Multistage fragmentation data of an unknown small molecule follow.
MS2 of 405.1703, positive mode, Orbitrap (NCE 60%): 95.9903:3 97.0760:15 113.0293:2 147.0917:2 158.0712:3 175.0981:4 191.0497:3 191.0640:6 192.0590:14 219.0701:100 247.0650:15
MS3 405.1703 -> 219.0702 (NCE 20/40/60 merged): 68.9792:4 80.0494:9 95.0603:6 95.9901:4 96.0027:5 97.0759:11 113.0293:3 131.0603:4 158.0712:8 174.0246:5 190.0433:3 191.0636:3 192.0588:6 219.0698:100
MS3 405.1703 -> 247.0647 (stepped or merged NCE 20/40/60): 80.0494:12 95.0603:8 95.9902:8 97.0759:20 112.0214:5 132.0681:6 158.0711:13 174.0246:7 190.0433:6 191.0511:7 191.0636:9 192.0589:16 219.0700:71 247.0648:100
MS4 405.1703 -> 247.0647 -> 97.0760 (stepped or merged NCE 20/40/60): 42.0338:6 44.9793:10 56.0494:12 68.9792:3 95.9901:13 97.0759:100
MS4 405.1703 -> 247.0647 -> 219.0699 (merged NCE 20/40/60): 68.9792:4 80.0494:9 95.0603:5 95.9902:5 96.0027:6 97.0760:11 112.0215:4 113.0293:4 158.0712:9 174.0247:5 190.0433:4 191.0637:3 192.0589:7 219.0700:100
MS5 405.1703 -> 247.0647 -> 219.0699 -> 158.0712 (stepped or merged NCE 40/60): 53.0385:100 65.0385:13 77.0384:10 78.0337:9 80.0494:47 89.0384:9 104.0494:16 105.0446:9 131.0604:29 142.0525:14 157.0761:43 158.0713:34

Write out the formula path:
C18H25N6O3S+ -(C8H14N2O3)-> C10H11N4S+
C18H25N6O3S+ -(C7H14N2O2)-> C11H11N4OS+ -(C6H2N2OS)-> C5H9N2+
C18H25N6O3S+ -(C7H14N2O2)-> C11H11N4OS+ -(CO)-> C10H11N4S+ -(CH3NS)-> C9H8N3+
Which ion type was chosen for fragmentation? [M+H]+
From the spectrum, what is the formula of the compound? C18H24N6O3S
Putative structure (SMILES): Cc1cc(C)n(-c2ccc(SCC(=O)N3CCN(C(=O)OCC)CC3)nn2)n1
